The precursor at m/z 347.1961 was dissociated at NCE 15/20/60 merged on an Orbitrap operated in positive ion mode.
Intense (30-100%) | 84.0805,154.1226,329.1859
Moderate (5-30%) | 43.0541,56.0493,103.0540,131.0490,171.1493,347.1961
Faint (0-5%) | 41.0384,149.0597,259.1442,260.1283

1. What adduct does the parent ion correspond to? [M+H]+
2. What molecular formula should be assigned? C19H26N2O4
3. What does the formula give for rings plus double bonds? 8
4. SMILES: CC(C)C(=O)NC1CCCN(C(=O)CCc2ccccc2C(=O)O)C1
